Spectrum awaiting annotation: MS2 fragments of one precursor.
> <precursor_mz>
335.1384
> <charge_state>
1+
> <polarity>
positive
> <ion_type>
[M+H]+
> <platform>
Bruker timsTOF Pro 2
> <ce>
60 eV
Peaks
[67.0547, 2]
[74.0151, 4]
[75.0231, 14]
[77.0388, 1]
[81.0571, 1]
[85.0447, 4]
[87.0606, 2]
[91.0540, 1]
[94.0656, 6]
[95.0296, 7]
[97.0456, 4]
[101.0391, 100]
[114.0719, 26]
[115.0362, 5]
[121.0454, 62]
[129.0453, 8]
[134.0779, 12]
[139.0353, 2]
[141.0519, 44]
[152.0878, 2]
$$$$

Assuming [M+H]+, subtracting the adduct gives 335.1384 - 1.0073 = 334.1311 Da for the neutral.
Neutral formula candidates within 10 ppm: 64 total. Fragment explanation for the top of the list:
C10H16F2N8O3 -0.7 ppm, 100%
C18H20F2N2S -1.2 ppm, 100%
C15H18F4N2O2 +2.0 ppm, 100%
C15H18F4N2O2 and C10H16F2N8O3 explain the fragments about equally well. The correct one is C15H18F4N2O2 (+2.0 ppm, RDBE 6).
Assigned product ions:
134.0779 C6H10F2N+, loss of C9H9F2NO2
121.0454 C5H7F2O+, loss of C10H12F2N2O
114.0719 C6H9FN+, loss of C9H10F3NO2
101.0391 C8H5+, loss of C7H14F4N2O2
97.0456 C3H7F2O+, loss of C12H12F2N2O
95.0296 C6H4F+, loss of C9H15F3N2O2
85.0447 C5H6F+, loss of C10H13F3N2O2
75.0231 C6H3+, loss of C9H16F4N2O2
74.0151 C6H2+, loss of C9H17F4N2O2
Identified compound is 4-(difluoromethyl)-N-[(1S)-1-(2,4-difluorophenyl)ethyl]-4-hydroxypiperidine-1-carboxamide; C15H18F4N2O2; CC(NC(=O)N1CCC(O)(C(F)F)CC1)c1ccc(F)cc1F
